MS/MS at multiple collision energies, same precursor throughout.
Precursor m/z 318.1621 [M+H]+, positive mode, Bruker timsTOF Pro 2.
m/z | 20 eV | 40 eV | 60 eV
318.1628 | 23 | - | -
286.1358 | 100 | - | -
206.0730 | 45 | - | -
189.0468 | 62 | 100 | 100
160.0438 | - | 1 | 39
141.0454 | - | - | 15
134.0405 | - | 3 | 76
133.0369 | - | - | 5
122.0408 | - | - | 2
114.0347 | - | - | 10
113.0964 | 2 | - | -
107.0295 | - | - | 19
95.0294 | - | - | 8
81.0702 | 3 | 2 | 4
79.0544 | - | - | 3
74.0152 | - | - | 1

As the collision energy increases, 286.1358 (C16H17FN3O+) gives way to 189.0468 (C10H6FN2O+) as the dominant ion.
1. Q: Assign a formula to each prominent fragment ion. 286.1358 C16H17FN3O+; 206.0730 C10H9FN3O+; 189.0468 C10H6FN2O+; 160.0438 C9H5FN2+
2. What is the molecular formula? C17H20FN3O2
3. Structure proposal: COC1CCCCC1NC(=O)c1ccn(-c2cccc(F)c2)n1
